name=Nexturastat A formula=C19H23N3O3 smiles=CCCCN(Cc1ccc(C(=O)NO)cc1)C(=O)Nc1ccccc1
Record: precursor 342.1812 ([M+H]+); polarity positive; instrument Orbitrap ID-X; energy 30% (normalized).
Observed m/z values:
peak|M/Z|rel. int.
1|44.049|0.03
2|72.081|0.06
3|74.096|0.03
4|86.096|0.06
5|106.065|0.04
6|118.041|0.11
7|132.044|1.00
8|150.055|0.93
9|188.107|0.04
10|193.133|0.03
11|223.144|0.06
12|342.181|0.04
